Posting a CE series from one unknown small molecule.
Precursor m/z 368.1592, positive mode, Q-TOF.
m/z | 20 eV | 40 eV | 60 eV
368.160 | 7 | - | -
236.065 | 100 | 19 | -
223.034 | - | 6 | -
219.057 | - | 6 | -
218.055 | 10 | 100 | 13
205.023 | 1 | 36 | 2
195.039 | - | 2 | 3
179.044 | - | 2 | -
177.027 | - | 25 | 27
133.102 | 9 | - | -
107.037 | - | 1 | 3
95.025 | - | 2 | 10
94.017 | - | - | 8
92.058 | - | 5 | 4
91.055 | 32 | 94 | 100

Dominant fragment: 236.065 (C8H9F3N3O2+) at low energy, 91.055 (C7H7+) at high energy.
1. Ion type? [M+H]+
2. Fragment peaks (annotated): 236.065 C8H9F3N3O2+, 218.055 C8H7F3N3O+, 205.023 C7H4F3N2O2+, 177.027 C6H4F3N2O+, 95.025 C4H3N2O+, 91.055 C7H7+
3. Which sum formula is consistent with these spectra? C18H20F3N3O2
4. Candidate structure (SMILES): FC(F)(F)COc1ccc(C(=O)N(C)C(CC)Cc2ccccc2)nn1
5. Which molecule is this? N-methyl-N-(1-phenylbutan-2-yl)-6-(2,2,2-trifluoroethoxy)pyridazine-3-carboxamide
